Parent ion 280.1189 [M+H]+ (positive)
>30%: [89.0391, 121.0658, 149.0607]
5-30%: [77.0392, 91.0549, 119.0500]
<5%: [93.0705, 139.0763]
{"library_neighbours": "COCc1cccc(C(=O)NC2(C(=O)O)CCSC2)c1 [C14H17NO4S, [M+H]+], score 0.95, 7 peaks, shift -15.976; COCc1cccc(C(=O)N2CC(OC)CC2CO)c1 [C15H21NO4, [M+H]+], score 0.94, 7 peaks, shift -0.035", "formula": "C14H17NO5", "diagnostic_ions": "91.0549 = benzyl/tropylium, 77.0392 = phenyl", "smiles": "COCc1cccc(C(=O)N2CCOC(C(=O)O)C2)c1", "instrument": "Bruker timsTOF Pro 2", "collision_energy": "40 eV", "ccs": "162.4"}
